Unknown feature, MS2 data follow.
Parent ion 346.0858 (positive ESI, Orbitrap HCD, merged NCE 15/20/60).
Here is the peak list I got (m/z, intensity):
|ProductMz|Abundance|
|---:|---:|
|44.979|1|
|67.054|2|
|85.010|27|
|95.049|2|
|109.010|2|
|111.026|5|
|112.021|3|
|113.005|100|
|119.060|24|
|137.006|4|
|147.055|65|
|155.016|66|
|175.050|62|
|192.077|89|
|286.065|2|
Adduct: [M+H]+
Precursor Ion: C16H16N3O4S+
Fragments: 192.077 C9H10N3O2+; 155.016 C7H7O2S+; 147.055 C8H7N2O+
Formula: C16H15N3O4S
Rdbe: 11
Groups: carboxylic acid; amide; benzene ring; thiophene; imidazole
Smiles: O=C(O)CC(NC(=O)Cn1c(=O)[nH]c2ccccc21)c1cccs1
